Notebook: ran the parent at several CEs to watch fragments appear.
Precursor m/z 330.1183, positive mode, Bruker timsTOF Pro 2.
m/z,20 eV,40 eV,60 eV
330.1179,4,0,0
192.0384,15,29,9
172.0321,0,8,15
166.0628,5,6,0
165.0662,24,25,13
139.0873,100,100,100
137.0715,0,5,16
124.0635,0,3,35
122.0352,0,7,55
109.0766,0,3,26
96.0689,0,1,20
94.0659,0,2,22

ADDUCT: [M+H]+
FRAGMENTS: 192.0384 C6H5F3N3O+, 172.0321 C6H4F2N3O+, 165.0662 C8H9N2O2+, 137.0715 C7H9N2O+, 122.0352 C5H4N3O+, 109.0766 C6H9N2+
FORMULA: C13H14F3N5O2
SMILES: Cc1ccn(C)c(=O)c1NC(=O)Nc1ccn(CC(F)(F)F)n1
